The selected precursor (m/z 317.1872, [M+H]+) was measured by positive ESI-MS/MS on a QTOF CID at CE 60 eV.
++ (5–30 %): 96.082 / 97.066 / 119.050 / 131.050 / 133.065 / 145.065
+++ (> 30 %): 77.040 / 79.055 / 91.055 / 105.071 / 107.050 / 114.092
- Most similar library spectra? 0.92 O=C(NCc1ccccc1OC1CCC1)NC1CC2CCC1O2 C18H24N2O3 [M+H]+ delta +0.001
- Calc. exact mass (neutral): 316.1787
- Formula: C18H24N2O3
- Key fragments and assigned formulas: 107.050 C7H7O+; 91.055 C7H7+; 79.055 C6H7+
- Translate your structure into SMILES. O=C(NCc1ccccc1OCC1CC1)NC1CC2CCC1O2
- Compound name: 1-{[2-(cyclopropylmethoxy)phenyl]methyl}-3-{7-oxabicyclo[2.2.1]heptan-2-yl}urea
